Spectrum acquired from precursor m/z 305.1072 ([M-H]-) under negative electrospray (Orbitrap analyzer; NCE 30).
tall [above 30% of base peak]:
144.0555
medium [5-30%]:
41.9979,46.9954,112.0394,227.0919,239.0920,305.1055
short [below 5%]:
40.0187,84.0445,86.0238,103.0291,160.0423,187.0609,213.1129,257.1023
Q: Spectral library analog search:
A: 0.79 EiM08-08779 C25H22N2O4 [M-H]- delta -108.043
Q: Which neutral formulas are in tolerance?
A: C12H20FN2O4P (0.0 ppm), C14H18N4O2S (-1.9 ppm), C9H21F2N2O5P (-3.7 ppm); 21 CHNOPSFCl formulas within 5 ppm
Q: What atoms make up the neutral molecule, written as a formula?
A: C14H18N4O2S
Q: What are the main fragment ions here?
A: 239.0920 C13H11N4O-; 227.0919 C12H11N4O-; 144.0555 C8H6N3-; 46.9954 CH3S-; 41.9979 CNO-
Q: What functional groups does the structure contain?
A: amide, alcohol, thioether, pyridine, pyrazole
Q: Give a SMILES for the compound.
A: c1(-c2ccccn2)cc(C(=O)NC(CO)CCSC)[nH]n1
